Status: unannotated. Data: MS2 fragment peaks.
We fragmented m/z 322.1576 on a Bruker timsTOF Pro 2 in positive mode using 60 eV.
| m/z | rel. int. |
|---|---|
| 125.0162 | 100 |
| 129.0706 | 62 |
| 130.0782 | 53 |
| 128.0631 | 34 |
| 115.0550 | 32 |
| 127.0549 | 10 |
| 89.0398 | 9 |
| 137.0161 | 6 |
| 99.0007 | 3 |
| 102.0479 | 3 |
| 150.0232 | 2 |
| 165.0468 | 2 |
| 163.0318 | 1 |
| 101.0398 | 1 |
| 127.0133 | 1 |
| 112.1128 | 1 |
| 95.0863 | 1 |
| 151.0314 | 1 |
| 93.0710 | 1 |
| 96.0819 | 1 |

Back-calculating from [M+H]+, 322.1576 - 1.0073 yields a neutral mass of 321.1503 Da.
Taking C18H24ClNO2 from the 34 candidates at 10 ppm (+2.4 ppm error, RDBE 7).
Product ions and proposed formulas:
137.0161 C8H6Cl+, loss of C10H19NO2
130.0782 C10H10+, loss of C8H15ClNO2
129.0706 C10H9+, loss of C8H16ClNO2
128.0631 C10H8+, loss of C8H17ClNO2
127.0549 C10H7+, loss of C8H18ClNO2
125.0162 C7H6Cl+, loss of C11H19NO2; chlorobenzyl
115.0550 C9H7+, loss of C9H18ClNO2
89.0398 C7H5+, loss of C11H20ClNO2
Identified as CC(O)C1CCN(C(=O)C2(Cc3cccc(Cl)c3)CC2)CC1 (molecular formula C18H24ClNO2).
